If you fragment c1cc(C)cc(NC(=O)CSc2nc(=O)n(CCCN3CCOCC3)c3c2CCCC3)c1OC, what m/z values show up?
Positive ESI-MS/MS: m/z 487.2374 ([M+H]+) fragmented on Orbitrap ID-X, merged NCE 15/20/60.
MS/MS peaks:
**big peaks (30-100%)** 126.0908 [C7H12NO+], 128.1066 [C7H14NO+], 350.1529 [C17H24N3O3S+]
**mid-size peaks (5-30%)** 100.0753 [C5H10NO+], 487.2365 [C25H35N4O4S+]
**small peaks (0-5%)** 235.0535 [C11H11N2O2S+], 235.0901 [C12H15N2OS+], 237.0691 [C11H13N2O2S+], 263.0848 [C13H15N2O2S+], 265.1004 [C13H17N2O2S+]
